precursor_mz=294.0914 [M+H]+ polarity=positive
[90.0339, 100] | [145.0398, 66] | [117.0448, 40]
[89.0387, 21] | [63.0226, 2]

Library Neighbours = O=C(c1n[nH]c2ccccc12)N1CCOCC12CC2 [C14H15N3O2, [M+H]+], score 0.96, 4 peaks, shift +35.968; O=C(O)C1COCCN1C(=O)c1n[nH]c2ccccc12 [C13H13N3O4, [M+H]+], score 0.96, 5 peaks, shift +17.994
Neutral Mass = 293.0834
Formula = C13H15N3O3S
Groups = amide, sulfone, benzene ring, pyrazole
Smiles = [nH]1nc(C(=O)N2CCS(=O)(=O)C(C)C2)c2ccccc12
Name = 4-(1H-indazole-3-carbonyl)-2-methyl-1lambda6-thiomorpholine-1,1-dione
Instrument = Bruker timsTOF Pro 2
Collision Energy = 60 eV
Ccs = 165.2
